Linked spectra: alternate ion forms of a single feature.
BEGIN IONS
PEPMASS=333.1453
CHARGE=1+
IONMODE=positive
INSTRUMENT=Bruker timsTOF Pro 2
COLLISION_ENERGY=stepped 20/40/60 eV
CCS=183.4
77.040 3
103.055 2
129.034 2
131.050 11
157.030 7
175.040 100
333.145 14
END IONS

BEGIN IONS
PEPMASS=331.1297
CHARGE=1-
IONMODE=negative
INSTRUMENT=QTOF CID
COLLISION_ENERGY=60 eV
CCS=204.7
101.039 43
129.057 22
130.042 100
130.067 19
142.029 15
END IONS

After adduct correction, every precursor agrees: 332.1380 from 333.1453 as [M+H]+, 332.1370 from 331.1297 as [M-H]-.
1. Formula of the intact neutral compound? C17H20N2O5
2. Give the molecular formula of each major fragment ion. from the [M-H]- precursor, 142.029 C9H4NO-; 130.067 C9H8N-; 130.042 C9H6O-; 101.039 C8H5-
3. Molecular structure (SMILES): c12cc(CN3CCOC(CNC(C)=O)C3)ccc1oc(C(=O)O)c2
